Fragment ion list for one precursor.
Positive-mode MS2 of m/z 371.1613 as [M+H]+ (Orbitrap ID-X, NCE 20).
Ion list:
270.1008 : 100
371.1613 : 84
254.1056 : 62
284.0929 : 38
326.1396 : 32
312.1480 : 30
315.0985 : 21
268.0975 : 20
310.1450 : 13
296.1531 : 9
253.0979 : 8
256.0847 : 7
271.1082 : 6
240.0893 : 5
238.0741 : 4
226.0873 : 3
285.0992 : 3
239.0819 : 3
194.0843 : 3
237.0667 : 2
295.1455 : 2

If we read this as [M+H]+, the neutral should be 371.1613 - 1.0073 = 370.1540 Da.
A 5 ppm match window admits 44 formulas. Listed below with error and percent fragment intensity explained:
C13H22N8O3S +1.3 ppm, 95%
C20H22N2O5 +3.1 ppm, 100%
C18H24F2N2O2S +3.7 ppm, 72%
C8H22F4N8O2S +4.8 ppm, 90%
Scoring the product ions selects C20H22N2O5 (mass error +3.1 ppm, RDBE 11).
The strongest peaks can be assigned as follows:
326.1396 C19H20NO4+, loss of CH3NO
315.0985 C16H15N2O5+, loss of butene (C4H8)
312.1480 C18H20N2O3+, loss of C2H3O2
310.1450 C19H20NO3+, loss of CH3NO2
296.1531 C18H20N2O2+, loss of C2H3O3
284.0929 C16H14NO4+, loss of C4H9NO
270.1008 C15H14N2O3+, loss of C5H9O2
268.0975 C16H14NO3+, loss of C4H9NO2
254.1056 C15H14N2O2+, loss of C5H9O3
Give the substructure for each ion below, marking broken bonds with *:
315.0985 *OC(=O)c1c(C)nc(C)c(C(=O)OC)c1-c1ccccc1N=O
312.1480 *c1c(C)nc(C)c(C(=O)OCC(C)C)c1-c1ccccc1N=O
310.1450 *C(=O)c1c(C)nc(C)c(C(=O)OCC(C)C)c1-c1ccccc1*
284.0929 *OC(=O)c1c(C)nc(C)c(C(=O)OC)c1-c1ccccc1*
Spectrum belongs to Dehydronitrosonisoldipine (C20H22N2O5); structure given as COC(=O)c1c(C)nc(C)c(C(=O)OCC(C)C)c1-c1ccccc1N=O.
